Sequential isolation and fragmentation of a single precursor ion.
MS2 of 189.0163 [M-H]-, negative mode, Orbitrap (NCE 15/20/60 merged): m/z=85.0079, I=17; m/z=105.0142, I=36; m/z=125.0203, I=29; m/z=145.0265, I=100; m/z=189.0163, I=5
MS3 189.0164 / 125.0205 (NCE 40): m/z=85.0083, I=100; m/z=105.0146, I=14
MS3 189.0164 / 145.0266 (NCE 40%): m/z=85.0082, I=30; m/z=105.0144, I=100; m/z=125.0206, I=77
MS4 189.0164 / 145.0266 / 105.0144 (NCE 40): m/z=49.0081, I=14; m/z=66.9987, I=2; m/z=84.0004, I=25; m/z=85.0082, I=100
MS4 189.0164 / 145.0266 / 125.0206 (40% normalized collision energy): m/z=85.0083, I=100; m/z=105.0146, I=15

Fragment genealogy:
C8H4F3O2-, minus CHFO2 gives C7H3F2-
C8H4F3O2-, minus CO2 gives C7H4F3-, minus F2H2 gives C7H2F-
C8H4F3O2-, minus CO2 gives C7H4F3-, minus FH gives C7H3F2-
FORMULA	C8H5F3O2
SMILES	O=C(O)c1ccc(C(F)F)cc1F
